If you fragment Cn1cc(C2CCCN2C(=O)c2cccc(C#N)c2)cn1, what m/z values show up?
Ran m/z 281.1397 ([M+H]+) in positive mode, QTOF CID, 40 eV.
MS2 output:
135.092[49.0] / 130.041[16.5] / 130.029[100.0] / 119.060[6.1] / 116.049[6.0] / 109.086[5.4] / 108.082[4.4] / 102.035[68.9] /
95.060[18.6] / 94.066[21.8] / 81.044[4.4]
Ion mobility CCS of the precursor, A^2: 236.9
